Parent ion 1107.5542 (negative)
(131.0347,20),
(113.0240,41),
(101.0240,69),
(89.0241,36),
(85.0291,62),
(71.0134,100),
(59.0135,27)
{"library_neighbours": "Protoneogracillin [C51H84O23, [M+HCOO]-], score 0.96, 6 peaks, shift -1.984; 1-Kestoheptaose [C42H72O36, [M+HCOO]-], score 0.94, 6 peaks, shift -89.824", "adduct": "[M+HCOO]-", "formula": "C52H86O22", "precursor_ion": "C53H87O24-", "smiles": "CC1(C)CCC23COC4(CCC5C6(C)CCC(OC7OCC(OC8OC(CO)C(O)C(O)C8OC8OCC(O)C(O)C8O)C(O)C7OC7OC(CO)C(O)C(O)C7O)C(C)(CO)C6CCC5(C)C4(C)CC2O)C3C1", "name": "desglucoanagalloside B", "instrument": "Orbitrap ID-X", "collision_energy": "60% (normalized)"}
